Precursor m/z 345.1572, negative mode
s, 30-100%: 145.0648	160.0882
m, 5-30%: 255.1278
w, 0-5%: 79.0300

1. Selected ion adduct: [M-H]-
2. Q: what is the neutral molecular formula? C17H22N4O4
3. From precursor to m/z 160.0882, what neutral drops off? C8H11NO4
4. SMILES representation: Cc1nc2c(cc1C(=O)NC1(CC(=O)O)CCOCC1)c(C)nn2C
5. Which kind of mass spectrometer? Bruker timsTOF Pro 2
6. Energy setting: 60 eV
7. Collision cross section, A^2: 189.3
